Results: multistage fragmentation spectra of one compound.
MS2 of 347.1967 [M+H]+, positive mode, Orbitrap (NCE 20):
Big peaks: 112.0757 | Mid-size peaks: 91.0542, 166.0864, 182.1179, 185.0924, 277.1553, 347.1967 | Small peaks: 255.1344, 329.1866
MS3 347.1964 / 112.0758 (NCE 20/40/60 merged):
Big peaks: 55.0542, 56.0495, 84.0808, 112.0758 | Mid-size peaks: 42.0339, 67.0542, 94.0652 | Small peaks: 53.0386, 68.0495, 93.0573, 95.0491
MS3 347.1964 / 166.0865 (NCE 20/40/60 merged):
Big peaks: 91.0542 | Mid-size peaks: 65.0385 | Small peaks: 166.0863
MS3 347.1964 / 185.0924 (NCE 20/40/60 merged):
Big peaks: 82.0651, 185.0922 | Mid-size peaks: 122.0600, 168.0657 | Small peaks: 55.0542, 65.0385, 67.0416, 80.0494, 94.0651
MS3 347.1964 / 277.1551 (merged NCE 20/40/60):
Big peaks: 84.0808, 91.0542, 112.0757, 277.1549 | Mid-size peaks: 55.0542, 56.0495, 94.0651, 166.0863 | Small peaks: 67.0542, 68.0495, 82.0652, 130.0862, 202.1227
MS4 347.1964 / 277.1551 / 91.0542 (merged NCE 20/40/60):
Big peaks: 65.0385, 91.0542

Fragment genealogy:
C19H27N2O4+, minus C13H17NO3 gives C6H10NO+
C19H27N2O4+, minus C10H15NO2 gives C9H12NO2+
C19H27N2O4+, minus C11H14O gives C8H13N2O3+
C19H27N2O4+, minus C4H6O gives C15H21N2O3+, minus C8H14N2O3 gives C7H7+
Which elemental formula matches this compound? C19H26N2O4
Please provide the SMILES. C(=O)(C1CCN(C(=O)C(C)C)CC1)N(CC(=O)O)Cc1ccccc1
